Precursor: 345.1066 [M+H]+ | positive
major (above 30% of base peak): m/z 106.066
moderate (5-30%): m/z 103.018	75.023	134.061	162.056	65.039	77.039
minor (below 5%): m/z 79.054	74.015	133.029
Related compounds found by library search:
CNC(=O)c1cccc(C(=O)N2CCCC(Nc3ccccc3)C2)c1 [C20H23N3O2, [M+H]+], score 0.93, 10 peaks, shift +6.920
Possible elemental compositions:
C10H18F6N2O2S (0.0 ppm), C15H15F3N2O4 (+2.7 ppm), C13H20N4O3S2 (+4.8 ppm), C9H18ClFN6O5 (-5.2 ppm); 95 CHNOPSFCl formulas within 10 ppm
Elemental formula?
C15H15F3N2O4
Motif-indicating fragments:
77.039 = phenyl
Proposed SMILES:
CNC(=O)c1cccc(C(=O)N2CC(C(=O)O)C(C(F)(F)F)C2)c1
Instrument:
Bruker timsTOF Pro 2
Collision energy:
60 eV
CCS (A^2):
175.2
